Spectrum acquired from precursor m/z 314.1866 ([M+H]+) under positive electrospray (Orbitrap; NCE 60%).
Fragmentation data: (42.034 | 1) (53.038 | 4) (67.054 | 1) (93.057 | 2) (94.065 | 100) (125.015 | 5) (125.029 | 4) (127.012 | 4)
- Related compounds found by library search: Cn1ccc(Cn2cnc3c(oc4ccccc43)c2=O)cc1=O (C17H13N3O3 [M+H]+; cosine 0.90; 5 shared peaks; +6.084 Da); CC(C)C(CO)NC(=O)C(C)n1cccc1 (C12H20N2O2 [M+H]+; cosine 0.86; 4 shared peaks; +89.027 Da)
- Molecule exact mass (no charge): 313.1790
- Possible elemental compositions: C9H25FN7O2P (+0.6 ppm), C18H23N3O2 (+0.9 ppm), C10H27N5O4S (+3.0 ppm); 14 CHNOPSFCl formulas within 5 ppm
- Write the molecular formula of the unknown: C18H23N3O2
- Ion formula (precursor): C18H24N3O2+
